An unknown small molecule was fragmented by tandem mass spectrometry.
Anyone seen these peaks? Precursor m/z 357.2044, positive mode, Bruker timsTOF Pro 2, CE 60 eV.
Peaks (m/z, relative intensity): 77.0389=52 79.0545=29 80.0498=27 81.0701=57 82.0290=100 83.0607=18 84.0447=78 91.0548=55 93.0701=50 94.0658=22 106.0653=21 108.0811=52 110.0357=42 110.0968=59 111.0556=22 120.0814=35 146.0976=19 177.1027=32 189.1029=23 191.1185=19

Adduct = [M+H]+
Formula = C18H24N6O2
Smiles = CCn1nnc(C)c1C(=O)N1CC2CCCC2(c2nnc(C3CC3)o2)C1
